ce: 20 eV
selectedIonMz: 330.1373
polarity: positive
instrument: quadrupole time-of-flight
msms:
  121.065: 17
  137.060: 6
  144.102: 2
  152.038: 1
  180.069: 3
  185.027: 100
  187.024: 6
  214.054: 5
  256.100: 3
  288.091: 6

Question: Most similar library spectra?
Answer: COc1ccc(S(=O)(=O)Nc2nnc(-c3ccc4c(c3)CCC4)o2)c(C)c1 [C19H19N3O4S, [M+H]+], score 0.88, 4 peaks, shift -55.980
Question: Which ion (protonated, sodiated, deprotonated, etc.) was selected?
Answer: [M+H]+
Question: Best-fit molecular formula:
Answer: C15H23NO5S
Question: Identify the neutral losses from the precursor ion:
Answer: C3H6 (propene) to 288.091
Question: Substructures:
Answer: ester; methoxy; sulfonamide; benzene ring
Question: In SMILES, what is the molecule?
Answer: CCOC(=O)CN(C(C)C)S(=O)(=O)c1ccc(OC)cc1C
